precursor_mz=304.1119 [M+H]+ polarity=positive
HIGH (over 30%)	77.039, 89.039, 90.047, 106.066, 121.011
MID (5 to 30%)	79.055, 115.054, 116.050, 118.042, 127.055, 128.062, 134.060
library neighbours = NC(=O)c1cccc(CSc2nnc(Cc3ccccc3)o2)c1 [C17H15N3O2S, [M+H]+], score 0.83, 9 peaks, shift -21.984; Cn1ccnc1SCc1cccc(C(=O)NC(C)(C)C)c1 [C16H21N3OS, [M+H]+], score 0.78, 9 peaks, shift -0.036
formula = C15H17N3O2S
precursor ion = C15H18N3O2S+
fragments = 134.060 C8H8NO+; 121.011 C7H5S+; 116.050 C8H6N+; 106.066 C7H8N+; 90.047 C7H6+; 89.039 C7H5+; 79.055 C6H7+; 77.039 C6H5+
groups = amide, thioether, benzene ring
name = 3-({[1-(3-cyclopropyl-1,2,4-oxadiazol-5-yl)ethyl]sulfanyl}methyl)benzamide
smiles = c1c(CSC(C)c2nc(C3CC3)no2)cccc1C(N)=O
instrument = Bruker timsTOF Pro 2
collision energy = 60 eV
ccs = 166.1
